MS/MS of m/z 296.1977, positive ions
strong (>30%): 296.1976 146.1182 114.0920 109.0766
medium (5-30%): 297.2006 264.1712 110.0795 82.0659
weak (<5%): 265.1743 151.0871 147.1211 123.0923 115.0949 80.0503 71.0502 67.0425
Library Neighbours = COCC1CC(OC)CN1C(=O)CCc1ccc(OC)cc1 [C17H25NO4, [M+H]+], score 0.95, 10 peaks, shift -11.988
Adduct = [M+H]+
Formula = C15H25N3O3
Fragments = 146.1182 C7H16NO2+, 114.0920 C6H12NO+, 109.0766 C6H9N2+
Smiles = n1(C)ncc(CCC(=O)N2CC(OC)CC2COC)c1C
Instrument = Bruker timsTOF Pro 2
Collision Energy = stepped 20/40/60 eV
